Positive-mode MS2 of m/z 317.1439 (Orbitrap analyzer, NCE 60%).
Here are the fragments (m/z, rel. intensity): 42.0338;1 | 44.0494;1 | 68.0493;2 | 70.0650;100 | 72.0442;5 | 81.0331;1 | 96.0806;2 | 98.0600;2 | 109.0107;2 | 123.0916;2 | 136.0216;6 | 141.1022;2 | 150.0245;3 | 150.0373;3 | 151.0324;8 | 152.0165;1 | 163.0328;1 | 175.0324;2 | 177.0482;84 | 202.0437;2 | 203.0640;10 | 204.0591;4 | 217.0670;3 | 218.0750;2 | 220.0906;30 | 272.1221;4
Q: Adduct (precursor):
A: [M+H]+
Q: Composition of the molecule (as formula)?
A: C16H20N4OS
Q: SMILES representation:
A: O=C1NCCCC1N1CCN(c2nsc3ccccc23)CC1
Q: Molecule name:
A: 3-[4-(1,2-benzothiazol-3-yl)piperazin-1-yl]piperidin-2-one
